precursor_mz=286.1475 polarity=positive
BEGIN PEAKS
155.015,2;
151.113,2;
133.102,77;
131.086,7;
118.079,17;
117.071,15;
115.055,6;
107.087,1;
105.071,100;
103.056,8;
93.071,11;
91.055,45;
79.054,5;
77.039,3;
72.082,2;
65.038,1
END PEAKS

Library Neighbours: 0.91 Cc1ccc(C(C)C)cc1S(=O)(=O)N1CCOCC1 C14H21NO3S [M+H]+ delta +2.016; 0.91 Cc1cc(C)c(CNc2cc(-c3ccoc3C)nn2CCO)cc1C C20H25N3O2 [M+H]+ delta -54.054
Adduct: [M+H]+
Candidate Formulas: C14H23NO3S (+1.3 ppm), C11H24FNO4S (-2.7 ppm), C14H20FNO4 (+9.1 ppm); 20 CHNOPSFCl formulas within 10 ppm
Formula: C14H23NO3S
Precursor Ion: C14H24NO3S+
Fragments: 133.102 C10H13+, 131.086 C10H11+, 118.079 C9H10+, 117.071 C9H9+, 115.055 C9H7+, 93.071 C7H9+, 91.055 C7H7+
Smiles: CCC(CO)NS(=O)(=O)c1cc(C(C)C)ccc1C
Instrument: Bruker timsTOF Pro 2
Collision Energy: 40 eV
Ccs: 165.7
